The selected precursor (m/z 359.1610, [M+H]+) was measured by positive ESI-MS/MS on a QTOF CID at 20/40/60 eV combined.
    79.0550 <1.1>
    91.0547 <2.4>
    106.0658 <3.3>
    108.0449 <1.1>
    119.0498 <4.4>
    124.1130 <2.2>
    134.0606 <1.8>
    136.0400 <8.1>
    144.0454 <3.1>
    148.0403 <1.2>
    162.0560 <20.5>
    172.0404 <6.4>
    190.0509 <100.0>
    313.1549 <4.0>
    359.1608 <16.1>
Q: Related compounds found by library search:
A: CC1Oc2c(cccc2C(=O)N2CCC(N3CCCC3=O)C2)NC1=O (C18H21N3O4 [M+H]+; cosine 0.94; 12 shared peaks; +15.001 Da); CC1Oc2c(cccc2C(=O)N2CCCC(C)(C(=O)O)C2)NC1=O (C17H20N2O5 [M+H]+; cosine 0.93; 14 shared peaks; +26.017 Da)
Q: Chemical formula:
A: C19H22N2O5
Q: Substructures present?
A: carboxylic acid, amide, lactam, benzene ring, pyrrolidine
Q: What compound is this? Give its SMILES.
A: c1(C(=O)N2C(C(=O)O)CC3CCCCC32)cccc2c1OC(C)C(=O)N2
